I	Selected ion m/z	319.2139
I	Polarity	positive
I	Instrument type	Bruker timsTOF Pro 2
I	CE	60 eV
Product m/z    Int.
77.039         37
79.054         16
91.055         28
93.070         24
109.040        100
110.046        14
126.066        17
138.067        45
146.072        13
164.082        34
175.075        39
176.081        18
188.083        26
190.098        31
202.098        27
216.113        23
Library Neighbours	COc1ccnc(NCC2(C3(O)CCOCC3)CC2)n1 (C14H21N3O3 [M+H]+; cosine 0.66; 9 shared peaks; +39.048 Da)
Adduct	[M+H]+
Neutral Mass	318.2056
Formula	C17H26N4O2
Fragments	190.098 C10H12N3O+; 164.082 C8H10N3O+; 138.067 C6H8N3O+; 109.040 C5H5N2O+; 77.039 C6H5+
Smiles	CCC(=O)NC1C2CCCN(c3nccc(OC)n3)C2C1(C)C
Name	N-[2-(4-methoxypyrimidin-2-yl)-8,8-dimethyl-2-azabicyclo[4.2.0]octan-7-yl]propanamide
